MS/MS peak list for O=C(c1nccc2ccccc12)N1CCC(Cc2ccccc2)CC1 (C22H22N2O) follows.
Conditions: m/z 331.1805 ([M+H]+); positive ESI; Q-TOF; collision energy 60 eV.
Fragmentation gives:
>30%: 128.050 [C9H6N+]
5-30%: 101.039 [C8H5+]
<5%: 77.039 [C6H5+]
CCS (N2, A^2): 184.0
